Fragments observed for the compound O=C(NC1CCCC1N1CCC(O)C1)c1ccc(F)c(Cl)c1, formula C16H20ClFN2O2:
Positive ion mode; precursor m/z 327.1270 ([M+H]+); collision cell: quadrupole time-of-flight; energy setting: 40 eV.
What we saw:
• 67.0550;4
• 128.9904;5
• 154.1231;2
• 156.9855;100
• 174.0120;48
• 240.0589;16
